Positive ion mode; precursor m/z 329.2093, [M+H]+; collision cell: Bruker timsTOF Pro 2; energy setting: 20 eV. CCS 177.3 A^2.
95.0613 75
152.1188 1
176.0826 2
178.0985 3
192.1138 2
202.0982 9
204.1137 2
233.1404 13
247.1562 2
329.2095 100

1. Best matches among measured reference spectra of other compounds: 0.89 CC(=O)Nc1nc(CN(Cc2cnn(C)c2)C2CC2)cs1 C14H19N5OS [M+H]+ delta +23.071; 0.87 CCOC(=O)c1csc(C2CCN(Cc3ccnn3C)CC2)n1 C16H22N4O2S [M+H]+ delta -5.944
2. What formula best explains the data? C17H24N6O
3. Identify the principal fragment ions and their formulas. 233.1404 C12H17N4O+, 202.0982 C11H12N3O+, 178.0985 C9H12N3O+, 95.0613 C5H7N2+
4. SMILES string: CNC(=O)c1cccnc1N1CCCN(Cc2cnn(C)c2)CC1
